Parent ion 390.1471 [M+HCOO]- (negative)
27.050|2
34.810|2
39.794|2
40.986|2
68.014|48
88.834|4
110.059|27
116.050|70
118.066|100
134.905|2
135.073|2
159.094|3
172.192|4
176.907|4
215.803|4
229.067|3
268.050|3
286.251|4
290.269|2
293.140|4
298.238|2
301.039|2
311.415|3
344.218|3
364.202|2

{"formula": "C18H20FN3O3", "fragments": "118.066 C8H8N-, 116.050 C8H6N-, 68.014 C3H2NO-", "smiles": "c1(C(=O)N2CCC(C(=O)NCCc3ccccc3F)CC2)ccon1", "name": "N-[2-(2-fluorophenyl)ethyl]-1-(1,2-oxazole-3-carbonyl)piperidine-4-carboxamide", "instrument": "Bruker timsTOF Pro 2", "collision_energy": "40 eV", "ccs": "192.3"}
